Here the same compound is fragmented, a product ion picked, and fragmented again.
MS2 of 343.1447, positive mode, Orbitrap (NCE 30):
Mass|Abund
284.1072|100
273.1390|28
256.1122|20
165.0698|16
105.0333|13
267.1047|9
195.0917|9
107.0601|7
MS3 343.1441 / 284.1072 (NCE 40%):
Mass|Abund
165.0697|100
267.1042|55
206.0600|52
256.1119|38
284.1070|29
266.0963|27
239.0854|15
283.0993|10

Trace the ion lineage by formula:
C22H19N2O2+, minus C2H5NO gives C20H14NO+
{"adduct": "[M+H]+", "formula": "C22H18N2O2", "smiles": "CC1=NN(c2ccccc2)C(=O)C(c2ccccc2)(c2ccccc2)O1"}
